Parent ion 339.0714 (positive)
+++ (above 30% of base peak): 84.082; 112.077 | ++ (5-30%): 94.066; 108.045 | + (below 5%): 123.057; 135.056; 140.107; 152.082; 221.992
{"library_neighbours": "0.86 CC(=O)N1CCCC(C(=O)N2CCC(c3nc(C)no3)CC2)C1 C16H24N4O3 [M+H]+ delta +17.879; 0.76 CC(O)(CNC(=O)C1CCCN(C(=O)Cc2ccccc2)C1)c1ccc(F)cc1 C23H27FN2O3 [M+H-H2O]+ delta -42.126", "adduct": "[M+H]+", "neutral_mass": "338.0630", "formula": "C15H19BrN2O2", "precursor_ion": "C15H20BrN2O2+", "fragments": "221.992 C10H9BrN+; 112.077 C6H10NO+; 108.045 C6H6NO+; 94.066 C6H8N+; 84.082 C5H10N+", "smiles": "CCC(=O)N1CCC(C(=O)Nc2ccc(Br)cc2)CC1", "instrument": "Bruker timsTOF Pro 2", "collision_energy": "40 eV"}
